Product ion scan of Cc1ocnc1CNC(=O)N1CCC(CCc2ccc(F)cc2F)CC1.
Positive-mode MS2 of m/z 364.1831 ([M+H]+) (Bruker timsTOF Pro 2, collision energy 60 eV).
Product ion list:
127.0360 100 C7H5F2+
96.0449 11 C5H6NO+
153.0517 8 C9H7F2+
133.0451 3 C9H6F+
141.0517 3 C8H7F2+
226.1410 3 C13H18F2N+
101.0201 3
167.0673 3 C10H9F2+
